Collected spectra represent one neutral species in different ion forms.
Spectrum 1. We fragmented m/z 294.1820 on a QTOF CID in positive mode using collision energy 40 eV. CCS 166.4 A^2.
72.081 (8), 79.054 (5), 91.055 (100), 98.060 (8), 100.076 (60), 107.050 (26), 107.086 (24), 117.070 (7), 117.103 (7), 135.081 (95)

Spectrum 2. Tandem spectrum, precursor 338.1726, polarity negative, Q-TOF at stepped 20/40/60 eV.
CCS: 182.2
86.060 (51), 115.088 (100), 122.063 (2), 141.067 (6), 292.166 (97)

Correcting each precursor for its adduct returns 293.1747 from 294.1820 as [M+H]+; 293.1744 from 338.1726 as [M+HCOO]-.
{"formula": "C15H23N3O3", "fragments": "from the [M+H]+ precursor, 135.081 C9H11O+; 107.086 C8H11+; 107.050 C7H7O+; 100.076 C5H10NO+; 91.055 C7H7+", "smiles": "O(CC)c1ccccc1CNC(=O)NCC(C)(C)C(N)=O", "name": "3-({[(2-ethoxyphenyl)methyl]carbamoyl}amino)-2,2-dimethylpropanamide"}
